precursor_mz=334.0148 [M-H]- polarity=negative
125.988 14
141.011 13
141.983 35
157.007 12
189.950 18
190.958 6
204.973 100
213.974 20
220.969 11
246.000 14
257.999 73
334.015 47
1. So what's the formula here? C12H14ClNO6S
2. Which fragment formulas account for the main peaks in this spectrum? 257.999 C10H9ClNO3S-; 246.000 C9H9ClNO3S-; 213.974 C8H5ClNO2S-; 204.973 C7H6ClO3S-; 190.958 C6H4ClO3S-; 141.011 C7H6ClO-
3. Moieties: carboxylic acid; methoxy; sulfonamide; benzene ring; morpholine; aryl chloride
4. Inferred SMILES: COc1cc(Cl)ccc1S(=O)(=O)N1CCOCC1C(=O)O
5. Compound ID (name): 4-(4-chloro-2-methoxybenzenesulfonyl)morpholine-3-carboxylic acid
6. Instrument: Bruker timsTOF Pro 2
7. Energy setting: 20/40/60 eV combined
8. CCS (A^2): 166.8
